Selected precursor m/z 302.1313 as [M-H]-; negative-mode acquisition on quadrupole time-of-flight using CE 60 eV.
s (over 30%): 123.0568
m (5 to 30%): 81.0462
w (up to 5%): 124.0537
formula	C16H18FN3O2
fragments	123.0568 C6H7N2O-, 81.0462 C4H5N2-
smiles	Cc1ccc(NC(=O)CCn2cnc(C)c(C)c2=O)cc1F
